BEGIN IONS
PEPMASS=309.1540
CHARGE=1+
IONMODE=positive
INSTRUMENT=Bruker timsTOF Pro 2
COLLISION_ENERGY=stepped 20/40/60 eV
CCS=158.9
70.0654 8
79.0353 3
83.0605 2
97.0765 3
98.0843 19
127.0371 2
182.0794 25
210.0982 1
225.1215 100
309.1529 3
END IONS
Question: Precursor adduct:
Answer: [M+H]+
Question: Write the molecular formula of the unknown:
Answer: C12H19F3N4O2
Question: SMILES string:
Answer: Cc1noc(C2CN(CC(C)(O)C(F)(F)F)CCN2C)n1
